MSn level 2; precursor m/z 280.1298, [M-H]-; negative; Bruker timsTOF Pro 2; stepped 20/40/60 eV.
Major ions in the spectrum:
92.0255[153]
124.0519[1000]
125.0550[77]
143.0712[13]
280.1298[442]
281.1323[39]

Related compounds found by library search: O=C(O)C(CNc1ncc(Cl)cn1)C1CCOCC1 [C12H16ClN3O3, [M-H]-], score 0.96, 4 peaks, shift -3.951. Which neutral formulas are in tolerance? C13H19N3O4 (-1.7 ppm), C16H18F3N (-7.3 ppm), C9H15N9O2 (+7.8 ppm), C16H21ClFN (+8.6 ppm), C9H23N5OS2 (+9.5 ppm); 17 CHNOPSFCl formulas within 10 ppm. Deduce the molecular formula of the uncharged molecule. C13H19N3O4. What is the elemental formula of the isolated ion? C13H18N3O4-. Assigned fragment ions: 124.0519 C5H6N3O-, 92.0255 C4H2N3-. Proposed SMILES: C(Nc1nccc(OC)n1)C(C(=O)O)C1CCOCC1. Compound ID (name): 3-[(4-methoxypyrimidin-2-yl)amino]-2-(oxan-4-yl)propanoic acid.
